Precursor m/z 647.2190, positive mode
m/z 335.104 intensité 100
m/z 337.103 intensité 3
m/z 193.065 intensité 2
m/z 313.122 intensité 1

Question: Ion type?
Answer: [2M+Na]+
Question: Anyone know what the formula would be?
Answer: C14H20N2O4S
Question: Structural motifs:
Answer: amide; phenol; sulfonamide; benzene ring
Question: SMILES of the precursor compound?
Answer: CC(c1cccc(O)c1)N(C)C(=O)CN1CCCS1(=O)=O
Question: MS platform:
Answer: Bruker timsTOF Pro 2
Question: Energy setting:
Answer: 40 eV
Question: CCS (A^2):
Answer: 235.3
